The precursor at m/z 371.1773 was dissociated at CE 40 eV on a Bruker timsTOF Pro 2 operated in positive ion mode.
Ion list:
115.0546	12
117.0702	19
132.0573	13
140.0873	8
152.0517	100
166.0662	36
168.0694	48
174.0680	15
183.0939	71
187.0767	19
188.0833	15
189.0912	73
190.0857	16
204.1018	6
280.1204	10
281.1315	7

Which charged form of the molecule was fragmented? [M+H]+. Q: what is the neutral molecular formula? C21H23FN2O3. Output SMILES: CN(C)c1ccc(C(=O)NC(c2ccc3c(c2)OCCO3)C2CC2)c(F)c1.
